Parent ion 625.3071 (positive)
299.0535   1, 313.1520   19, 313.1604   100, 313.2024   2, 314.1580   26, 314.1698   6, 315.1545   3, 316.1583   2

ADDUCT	[2M+H]+
NEUTRAL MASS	312.1508
FORMULA	C15H24N2O3S
PRECURSOR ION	C30H49N4O6S2+
INSTRUMENT	Bruker timsTOF Pro 2
COLLISION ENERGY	20 eV
